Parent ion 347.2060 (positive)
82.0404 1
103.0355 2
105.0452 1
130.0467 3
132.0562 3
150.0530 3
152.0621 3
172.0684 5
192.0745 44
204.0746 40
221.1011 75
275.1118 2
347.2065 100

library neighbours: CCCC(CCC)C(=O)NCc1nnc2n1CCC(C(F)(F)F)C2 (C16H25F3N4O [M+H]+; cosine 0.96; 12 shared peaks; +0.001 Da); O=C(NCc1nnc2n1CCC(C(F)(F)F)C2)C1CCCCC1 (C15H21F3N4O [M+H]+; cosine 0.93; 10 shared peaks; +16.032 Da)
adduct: [M+H]+
formula: C16H25F3N4O
precursor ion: C16H26F3N4O+
fragments: 221.1011 C8H12F3N4+, 204.0746 C8H9F3N3+, 192.0745 C7H9F3N3+, 172.0684 C7H8F2N3+
smiles: CCCCC(CC)C(=O)NCc1nnc2n1CCC(C(F)(F)F)C2
instrument: Bruker timsTOF Pro 2
collision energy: stepped 20/40/60 eV
ccs: 183.2
